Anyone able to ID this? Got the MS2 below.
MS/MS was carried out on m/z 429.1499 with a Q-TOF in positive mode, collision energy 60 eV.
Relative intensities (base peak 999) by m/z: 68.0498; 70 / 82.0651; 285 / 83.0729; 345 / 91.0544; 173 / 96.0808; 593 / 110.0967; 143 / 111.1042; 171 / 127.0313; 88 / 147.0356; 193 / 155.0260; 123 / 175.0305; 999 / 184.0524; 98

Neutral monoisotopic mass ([M+H]+): 429.1499 - 1.0073 = 428.1426 Da
Searched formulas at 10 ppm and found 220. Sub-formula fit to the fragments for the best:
C17H19F3N6O4 +1.5 ppm, 100%
C23H20N6OS +1.6 ppm, 100%
C22H22ClFN4O2 +2.5 ppm, 100%
Candidates C22H22ClFN4O2 and C17H19F3N6O4 share identical fragment coverage; final call C22H22ClFN4O2 (+2.5 ppm, RDBE 13).
Assigned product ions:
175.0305 C9H4FN2O+, loss of C13H19ClN2O
155.0260 C8H8ClO+, loss of C14H15FN4O
147.0356 C8H4FN2+, loss of C14H19ClN2O2
111.1042 C7H13N+, loss of C15H10ClFN3O2
110.0967 C7H12N+, loss of C15H11ClFN3O2
96.0808 C6H10N+, loss of C16H13ClFN3O2
91.0544 C7H7+, loss of C15H16ClFN4O2
83.0729 C5H9N+, loss of C17H14ClFN3O2
82.0651 C5H8N+, loss of C17H15ClFN3O2
Product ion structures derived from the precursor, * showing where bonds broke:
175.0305 *C(=O)c1cc2nccnc2cc1F
155.0260 *CCOc1ccc(Cl)cc1
147.0356 *c1cc2nccnc2cc1F
111.1042 *CCN1CCC(*)CC1
Formula C22H22ClFN4O2 - structure c1c(F)c(C(=O)NC2CCN(CCOc3ccc(Cl)cc3)CC2)cc2nccnc12.
